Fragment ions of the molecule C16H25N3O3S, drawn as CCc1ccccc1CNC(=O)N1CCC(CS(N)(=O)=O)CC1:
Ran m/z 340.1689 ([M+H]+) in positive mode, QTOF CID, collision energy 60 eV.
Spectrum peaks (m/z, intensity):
mz | INTENSITY | assignment
77.039 | 0.19 | C6H5+
79.055 | 0.15 | C6H7+
81.071 | 0.12 | C6H9+
82.066 | 0.08 | C5H8N+
91.055 | 1.00 | C7H7+
93.071 | 0.09 | C7H9+
98.097 | 0.32 | C6H12N+
103.055 | 0.27 | C8H7+
104.062 | 0.20 | C8H8+
115.055 | 0.17 | C9H7+
117.071 | 0.57 | C9H9+
119.086 | 0.70 | C9H11+
Collision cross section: 180.2
